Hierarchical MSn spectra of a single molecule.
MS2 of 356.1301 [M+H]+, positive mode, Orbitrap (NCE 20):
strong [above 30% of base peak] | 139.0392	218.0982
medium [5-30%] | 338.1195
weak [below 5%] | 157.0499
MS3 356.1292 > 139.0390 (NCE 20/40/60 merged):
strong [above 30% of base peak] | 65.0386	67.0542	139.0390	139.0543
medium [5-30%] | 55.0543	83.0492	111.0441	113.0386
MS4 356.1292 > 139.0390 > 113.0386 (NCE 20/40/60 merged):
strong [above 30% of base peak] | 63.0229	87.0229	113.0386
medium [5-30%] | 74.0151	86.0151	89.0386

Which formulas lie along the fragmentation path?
C20H19FNO4+ -(C13H12FNO)-> C7H7O3+
Q: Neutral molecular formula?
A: C20H18FNO4
Q: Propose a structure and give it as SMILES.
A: COc1cccc(-c2ccc(NC(=O)C3=C(C(=O)O)CCC3)c(F)c2)c1
Q: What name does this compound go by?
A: Vidofludimus
